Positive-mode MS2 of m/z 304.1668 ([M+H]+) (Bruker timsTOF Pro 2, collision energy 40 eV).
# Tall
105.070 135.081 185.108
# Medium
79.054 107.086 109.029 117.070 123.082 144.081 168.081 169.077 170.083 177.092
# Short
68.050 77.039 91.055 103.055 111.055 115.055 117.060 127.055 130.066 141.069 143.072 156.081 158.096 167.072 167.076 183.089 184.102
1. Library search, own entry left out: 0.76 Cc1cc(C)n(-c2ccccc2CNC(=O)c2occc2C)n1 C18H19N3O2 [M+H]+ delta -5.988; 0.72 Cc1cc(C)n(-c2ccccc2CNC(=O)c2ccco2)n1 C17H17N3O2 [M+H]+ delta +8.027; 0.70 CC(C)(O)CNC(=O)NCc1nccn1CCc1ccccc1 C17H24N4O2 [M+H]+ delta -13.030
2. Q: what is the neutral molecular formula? C16H21N3O3
3. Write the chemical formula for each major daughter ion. 144.081 C10H10N+, 135.081 C9H11O+, 105.070 C8H9+
4. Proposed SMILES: C(CC(=O)NC(C)c1nc(C)no1)Oc1cc(C)cc(C)c1
